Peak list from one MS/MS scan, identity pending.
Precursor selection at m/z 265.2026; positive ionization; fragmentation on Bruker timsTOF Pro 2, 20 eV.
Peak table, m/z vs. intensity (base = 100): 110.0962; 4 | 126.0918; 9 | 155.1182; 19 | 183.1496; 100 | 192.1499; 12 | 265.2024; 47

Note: [M+H]+ assumed; M = 265.2026 - 1.0073 = 264.1953 Da.
Note: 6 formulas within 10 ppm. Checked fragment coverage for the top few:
C14H24N4O +1.2 ppm, 100%
C11H25FN4O2 -3.1 ppm, 0%
C13H28O5 +6.2 ppm, 0%
C7H21FN10 +7.0 ppm, 11%
Of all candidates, C14H24N4O explains the product ions best (+1.2 ppm, RDBE 5).
Peak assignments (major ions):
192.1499 C11H18N3+, loss of C3H7NO
183.1496 C10H19N2O+, loss of C4H6N2
155.1182 C8H15N2O+, loss of C6H10N2
126.0918 C7H12NO+, loss of C7H13N3
110.0962 C7H12N+, loss of C7H13N3O
Formula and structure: C14H24N4O; Cc1nccn1CCCN1CCCC1C(=O)N(C)C
